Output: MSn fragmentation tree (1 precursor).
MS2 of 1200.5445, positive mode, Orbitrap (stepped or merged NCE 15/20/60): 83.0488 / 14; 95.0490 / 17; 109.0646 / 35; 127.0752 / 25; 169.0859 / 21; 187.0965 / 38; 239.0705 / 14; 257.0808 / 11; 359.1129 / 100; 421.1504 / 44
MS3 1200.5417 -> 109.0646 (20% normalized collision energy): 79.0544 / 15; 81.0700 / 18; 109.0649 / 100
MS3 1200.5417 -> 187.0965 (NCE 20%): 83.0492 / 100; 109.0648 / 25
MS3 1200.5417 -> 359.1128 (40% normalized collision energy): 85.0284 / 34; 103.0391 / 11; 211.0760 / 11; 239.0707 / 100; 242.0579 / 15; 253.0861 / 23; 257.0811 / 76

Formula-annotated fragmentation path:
C57H86NO26+ -(C50H77NO25)-> C7H9O+
C57H86NO26+ -(C48H71NO22)-> C9H15O4+
Question: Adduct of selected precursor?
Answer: [M+NH4]+
Question: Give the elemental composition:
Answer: C57H82O26
Question: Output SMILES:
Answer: COC(C(=O)C(O)C(C)O)C1Cc2cc3cc(OC4CC(OC5CC(O)C(OC)C(C)O5)C(OC(C)=O)C(C)O4)c(C)c(O)c3c(O)c2C(=O)C1OC1CC(OC2CC(OC3CC(C)(O)C(OC(C)=O)C(C)O3)C(O)C(C)O2)C(O)C(C)O1
Question: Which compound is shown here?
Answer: chromomycin a3
